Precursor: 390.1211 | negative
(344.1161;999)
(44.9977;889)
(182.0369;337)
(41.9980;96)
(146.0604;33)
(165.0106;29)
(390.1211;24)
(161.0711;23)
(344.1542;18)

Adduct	[M+HCOO]-
Formula	C18H20ClN3O2
Diagnostic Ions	41.9980 = cyanate
Smiles	Cn1nc2c(cc1=O)CC(NC(=O)CCc1cccc(Cl)c1)CC2
Instrument	Orbitrap ID-X
Collision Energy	merged NCE 15/20/60
